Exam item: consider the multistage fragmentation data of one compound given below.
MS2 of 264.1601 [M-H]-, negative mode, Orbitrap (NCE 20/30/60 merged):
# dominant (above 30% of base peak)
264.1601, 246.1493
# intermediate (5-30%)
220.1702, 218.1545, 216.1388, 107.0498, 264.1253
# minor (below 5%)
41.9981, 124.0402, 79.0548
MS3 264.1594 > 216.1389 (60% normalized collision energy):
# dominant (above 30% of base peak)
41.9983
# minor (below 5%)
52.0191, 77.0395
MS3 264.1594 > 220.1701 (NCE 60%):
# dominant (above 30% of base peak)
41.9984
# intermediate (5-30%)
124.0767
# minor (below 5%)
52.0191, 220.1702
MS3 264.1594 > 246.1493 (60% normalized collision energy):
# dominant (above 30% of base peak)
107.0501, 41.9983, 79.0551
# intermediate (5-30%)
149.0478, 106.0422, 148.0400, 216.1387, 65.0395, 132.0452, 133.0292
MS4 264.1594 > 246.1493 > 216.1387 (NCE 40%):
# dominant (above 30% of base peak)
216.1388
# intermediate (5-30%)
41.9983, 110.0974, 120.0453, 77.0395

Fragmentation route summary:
C15H22NO3- -(CH4O2)-> C14H18NO-
C15H22NO3- -(CO2)-> C14H22NO-
C15H22NO3- -(H2O)-> C15H20NO2- -(CH2O)-> C14H18NO-
Proposed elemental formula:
C15H23NO3
Structural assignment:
CC1CCC(NC(=O)C2CC=CCC2C(=O)O)CC1
